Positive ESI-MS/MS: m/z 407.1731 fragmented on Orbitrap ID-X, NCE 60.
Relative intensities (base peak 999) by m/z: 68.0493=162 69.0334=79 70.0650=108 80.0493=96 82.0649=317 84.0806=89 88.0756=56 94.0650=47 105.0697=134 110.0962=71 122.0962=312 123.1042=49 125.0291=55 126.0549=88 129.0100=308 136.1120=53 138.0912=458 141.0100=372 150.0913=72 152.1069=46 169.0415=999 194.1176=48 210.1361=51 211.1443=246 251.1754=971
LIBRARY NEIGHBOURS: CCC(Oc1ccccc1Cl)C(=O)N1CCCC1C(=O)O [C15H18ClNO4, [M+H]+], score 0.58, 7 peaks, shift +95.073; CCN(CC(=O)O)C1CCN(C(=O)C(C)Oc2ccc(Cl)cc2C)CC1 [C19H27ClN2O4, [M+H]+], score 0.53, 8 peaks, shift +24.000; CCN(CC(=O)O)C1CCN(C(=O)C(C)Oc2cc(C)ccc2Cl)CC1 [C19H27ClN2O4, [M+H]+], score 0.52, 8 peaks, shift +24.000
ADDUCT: [M+H]+
FORMULA: C21H27ClN2O4
SMILES: CN1CC2(CC3CCC(C2)N3C(=O)C(C)(C)Oc2ccc(Cl)cc2)OCC1=O
